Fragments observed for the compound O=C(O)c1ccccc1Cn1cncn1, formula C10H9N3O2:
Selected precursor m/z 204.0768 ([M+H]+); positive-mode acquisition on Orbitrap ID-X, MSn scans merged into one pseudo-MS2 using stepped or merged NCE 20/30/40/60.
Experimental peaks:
70.0397 (89) 77.0385 (14) 79.0540 (45) 95.0490 (30) 107.0490 (8) 133.0283 (5) 135.0439 (100) 204.0771 (11)
